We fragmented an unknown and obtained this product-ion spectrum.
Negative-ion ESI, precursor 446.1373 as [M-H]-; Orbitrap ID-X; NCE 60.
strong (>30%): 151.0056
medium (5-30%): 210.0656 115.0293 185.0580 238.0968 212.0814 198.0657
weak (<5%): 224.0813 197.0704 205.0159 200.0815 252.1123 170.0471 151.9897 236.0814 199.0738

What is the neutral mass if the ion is [M-H]-? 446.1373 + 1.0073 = 447.1446 Da.
There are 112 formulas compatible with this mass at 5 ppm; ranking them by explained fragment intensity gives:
C18H22F4N5O2P -0.3 ppm, 100%
C14H22FN9O5S -0.6 ppm, 100%
C24H22ClN5O2 -3.6 ppm, 100%
Tie-break: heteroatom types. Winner C24H22ClN5O2 (-3.6 ppm, RDBE 16); runner-up C18H22F4N5O2P needs more element kinds.
Fragment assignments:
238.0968 C14H12N3O-, loss of C10H9ClN2O
224.0813 C13H10N3O-, loss of C11H11ClN2O
212.0814 C12H10N3O-, loss of C12H11ClN2O
210.0656 C12H8N3O-, loss of C12H13ClN2O
198.0657 C11H8N3O-, loss of C13H13ClN2O
185.0580 C10H7N3O-, loss of C14H14ClN2O
151.0056 C7H4ClN2-, loss of C17H17N3O2
115.0293 C7H3N2-, loss of C17H18ClN3O2
Parts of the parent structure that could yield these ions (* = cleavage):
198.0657 *N(*)c1cc(-c2ccc(OC)cc2)ncn1
151.0056 *Nc1cc(Cl)ccc1C#N
115.0293 *Nc1cc(*)ccc1C#N
ID: COc1ccc(-c2cc(N3CCC(C(=O)Nc4cc(Cl)ccc4C#N)CC3)ncn2)cc1  FORMULA: C24H22ClN5O2
